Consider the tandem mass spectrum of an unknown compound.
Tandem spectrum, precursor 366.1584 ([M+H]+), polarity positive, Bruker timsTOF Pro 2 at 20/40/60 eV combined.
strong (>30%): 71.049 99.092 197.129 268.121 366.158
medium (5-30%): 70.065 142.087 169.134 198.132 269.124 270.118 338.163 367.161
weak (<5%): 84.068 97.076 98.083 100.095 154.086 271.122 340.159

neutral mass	365.1506
precursor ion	C18H25ClN3O3+
fragments	268.121 C13H19ClN3O+, 197.129 C10H17N2O2+, 99.092 C5H11N2+
formula	C18H24ClN3O3
rdbe	8
groups	amide; tertiary amine; benzene ring; piperazine; aryl chloride
smiles	Cc1ccc(Cl)cc1NC(=O)CN1CCN(C(=O)C2CCCO2)CC1
